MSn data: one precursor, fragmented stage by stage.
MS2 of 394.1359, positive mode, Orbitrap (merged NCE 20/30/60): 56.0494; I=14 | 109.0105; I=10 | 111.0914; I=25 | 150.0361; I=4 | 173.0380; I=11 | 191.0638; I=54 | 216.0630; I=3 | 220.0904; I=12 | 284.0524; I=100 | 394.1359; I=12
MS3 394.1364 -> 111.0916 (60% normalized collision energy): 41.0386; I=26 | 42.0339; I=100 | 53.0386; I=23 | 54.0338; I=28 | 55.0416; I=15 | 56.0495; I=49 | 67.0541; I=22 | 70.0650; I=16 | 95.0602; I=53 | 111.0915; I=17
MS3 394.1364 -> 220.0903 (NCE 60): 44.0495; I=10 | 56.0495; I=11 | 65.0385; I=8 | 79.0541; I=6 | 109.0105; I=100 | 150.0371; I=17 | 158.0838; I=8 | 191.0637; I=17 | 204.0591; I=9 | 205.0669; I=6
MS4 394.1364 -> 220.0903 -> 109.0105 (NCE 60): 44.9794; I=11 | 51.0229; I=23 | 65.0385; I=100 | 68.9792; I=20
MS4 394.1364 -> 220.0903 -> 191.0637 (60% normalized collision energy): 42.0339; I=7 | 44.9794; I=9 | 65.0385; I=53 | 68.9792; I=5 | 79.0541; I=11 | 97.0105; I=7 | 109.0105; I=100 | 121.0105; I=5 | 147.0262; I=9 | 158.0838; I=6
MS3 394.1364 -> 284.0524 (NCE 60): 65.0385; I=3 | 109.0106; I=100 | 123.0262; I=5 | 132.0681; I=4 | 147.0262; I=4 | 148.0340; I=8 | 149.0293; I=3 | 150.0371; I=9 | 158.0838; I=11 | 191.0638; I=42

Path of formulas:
C17H24N5O2S2+ -(C11H13N3O2S2)-> C6H11N2+
C17H24N5O2S2+ -(C6H10N2O2S)-> C11H14N3S+ -(CH3N)-> C10H11N2S+
C17H24N5O2S2+ -(C6H10N2)-> C11H14N3O2S2+
Adduct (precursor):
[M+H]+
MolecularFormula:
C17H23N5O2S2
Inferred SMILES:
Cc1nn(CCNS(=O)(=O)c2c(C)nn(C)c2C)c(C)c1-c1ccsc1
